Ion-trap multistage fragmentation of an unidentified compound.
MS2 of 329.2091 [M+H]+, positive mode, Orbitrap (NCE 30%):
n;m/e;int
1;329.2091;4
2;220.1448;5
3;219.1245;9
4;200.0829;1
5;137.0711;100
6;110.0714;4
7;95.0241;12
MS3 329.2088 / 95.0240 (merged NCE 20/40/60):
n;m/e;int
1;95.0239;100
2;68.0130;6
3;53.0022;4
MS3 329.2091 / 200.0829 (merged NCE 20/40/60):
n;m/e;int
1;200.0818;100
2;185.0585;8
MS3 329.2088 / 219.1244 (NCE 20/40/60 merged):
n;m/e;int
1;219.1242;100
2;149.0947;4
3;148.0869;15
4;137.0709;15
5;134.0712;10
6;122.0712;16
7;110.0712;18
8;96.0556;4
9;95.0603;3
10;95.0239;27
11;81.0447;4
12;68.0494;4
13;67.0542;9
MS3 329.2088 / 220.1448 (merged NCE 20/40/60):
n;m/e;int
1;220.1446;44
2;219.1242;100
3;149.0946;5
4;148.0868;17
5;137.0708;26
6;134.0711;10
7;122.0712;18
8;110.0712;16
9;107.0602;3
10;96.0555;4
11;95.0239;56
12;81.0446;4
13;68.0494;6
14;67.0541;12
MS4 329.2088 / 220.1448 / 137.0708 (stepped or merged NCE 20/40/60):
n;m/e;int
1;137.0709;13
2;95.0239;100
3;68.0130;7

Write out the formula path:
C17H25N6O+, minus C13H22N4 gives C4H3N2O+
C17H25N6O+, minus C6H15N3 gives C11H10N3O+
C17H25N6O+, minus C6H10N2 gives C11H15N4O+
C17H25N6O+, minus C5H7N3 gives C12H18N3O+, minus C5H9N gives C7H9N2O+
1. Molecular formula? C17H24N6O
2. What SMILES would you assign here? CC(C)n1cc(C(=O)N2CCC(N(C)c3cccnn3)CC2)cn1
